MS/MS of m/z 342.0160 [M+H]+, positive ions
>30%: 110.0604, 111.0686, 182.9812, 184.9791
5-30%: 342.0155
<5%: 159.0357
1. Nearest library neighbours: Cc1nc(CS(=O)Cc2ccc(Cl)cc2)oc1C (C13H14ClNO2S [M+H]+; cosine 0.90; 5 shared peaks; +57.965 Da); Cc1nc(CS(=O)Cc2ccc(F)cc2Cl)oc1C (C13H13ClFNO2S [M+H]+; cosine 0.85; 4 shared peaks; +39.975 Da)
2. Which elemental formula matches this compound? C14H16BrNO2S
3. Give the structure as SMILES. Cc1cc(Br)ccc1CS(=O)Cc1nc(C)c(C)o1
4. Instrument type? Bruker timsTOF Pro 2
5. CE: 20 eV
6. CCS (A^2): 158.8
